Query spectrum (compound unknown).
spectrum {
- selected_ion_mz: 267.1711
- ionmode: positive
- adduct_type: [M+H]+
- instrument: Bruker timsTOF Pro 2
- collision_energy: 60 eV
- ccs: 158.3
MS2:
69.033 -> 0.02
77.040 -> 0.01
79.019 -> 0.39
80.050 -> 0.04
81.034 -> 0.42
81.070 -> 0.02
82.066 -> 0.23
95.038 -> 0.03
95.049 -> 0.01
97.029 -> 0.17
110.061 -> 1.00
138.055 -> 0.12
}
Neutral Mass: 266.1630
Precursor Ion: C14H23N2O3+
Fragments: 138.055 C7H8NO2+, 110.061 C6H8NO+, 97.029 C5H5O2+, 82.066 C5H8N+, 81.034 C5H5O+, 80.050 C5H6N+, 79.019 C5H3O+
Formula: C14H22N2O3
Rdbe: 5
Groups: amide, alcohol, tertiary amine, furan
Smiles: CNC(=O)c1ccc(CN(C)C2CCCCC2O)o1
